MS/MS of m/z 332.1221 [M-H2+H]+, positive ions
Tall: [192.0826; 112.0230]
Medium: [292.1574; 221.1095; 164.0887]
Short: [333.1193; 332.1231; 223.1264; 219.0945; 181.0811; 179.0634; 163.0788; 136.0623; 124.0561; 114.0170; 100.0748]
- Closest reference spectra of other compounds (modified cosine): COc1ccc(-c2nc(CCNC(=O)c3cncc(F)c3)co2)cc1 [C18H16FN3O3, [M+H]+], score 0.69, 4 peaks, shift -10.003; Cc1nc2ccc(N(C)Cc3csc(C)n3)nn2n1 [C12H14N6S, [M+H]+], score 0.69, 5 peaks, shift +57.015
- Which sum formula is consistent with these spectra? C17H20FN3OS
- Which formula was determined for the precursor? C17H19FN3OS+
- Structure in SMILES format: c1(N2CCCC2)ccc(C(=O)N(C)Cc2cnc(C)s2)cc1F
- MS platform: Bruker timsTOF Pro 2
- Which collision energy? 40 eV
- Collision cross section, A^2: 180.3
